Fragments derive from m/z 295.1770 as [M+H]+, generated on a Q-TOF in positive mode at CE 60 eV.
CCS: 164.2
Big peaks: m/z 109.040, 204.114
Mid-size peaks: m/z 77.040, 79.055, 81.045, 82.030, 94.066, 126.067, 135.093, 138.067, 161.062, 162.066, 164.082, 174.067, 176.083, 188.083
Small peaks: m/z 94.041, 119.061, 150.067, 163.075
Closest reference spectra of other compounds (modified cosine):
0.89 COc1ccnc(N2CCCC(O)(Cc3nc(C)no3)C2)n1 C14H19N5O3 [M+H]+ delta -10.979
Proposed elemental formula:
C14H22N4O3
Elemental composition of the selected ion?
C14H23N4O3+
From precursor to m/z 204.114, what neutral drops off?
C3H9NO2
Substructures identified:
amide; alcohol; methoxy; piperidine; pyrimidine
Q: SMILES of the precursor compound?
COc1ccnc(N2CCCC(O)(CC(=O)N(C)C)C2)n1
